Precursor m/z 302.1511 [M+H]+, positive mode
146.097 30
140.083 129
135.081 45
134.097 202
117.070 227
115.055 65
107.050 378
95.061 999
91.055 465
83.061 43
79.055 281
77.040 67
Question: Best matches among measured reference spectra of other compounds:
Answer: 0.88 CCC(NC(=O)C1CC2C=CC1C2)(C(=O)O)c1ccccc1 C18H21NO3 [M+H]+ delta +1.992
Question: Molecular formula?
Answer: C16H19N3O3
Question: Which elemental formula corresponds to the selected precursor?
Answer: C16H20N3O3+
Question: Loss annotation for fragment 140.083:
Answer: C10H10O2
Question: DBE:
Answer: 9
Question: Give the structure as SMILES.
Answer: CCC(NC(=O)Cn1cc(C)cn1)(C(=O)O)c1ccccc1
Question: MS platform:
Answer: Bruker timsTOF Pro 2
Question: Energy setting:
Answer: 40 eV
